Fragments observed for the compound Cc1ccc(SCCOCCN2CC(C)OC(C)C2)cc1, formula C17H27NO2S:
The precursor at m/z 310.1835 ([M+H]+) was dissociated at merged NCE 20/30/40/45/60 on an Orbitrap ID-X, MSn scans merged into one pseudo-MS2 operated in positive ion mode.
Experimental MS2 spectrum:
+++ [30-100%]: [310.1835 [C17H28NO2S+] / 151.0575 [C9H11S+] / 123.0262 [C7H7S+]]
++ [5-30%]: [142.1226 [C8H16NO+] / 95.0491 [C6H7O+] / 84.0807 [C5H10N+] / 79.0541 [C6H7+] / 44.9793 [CHS+]]
+ [0-5%]: [195.0839 [C11H15OS+] / 149.0420 [C9H9S+] / 136.0341 [C8H8S+] / 56.0494 [C3H6N+]]
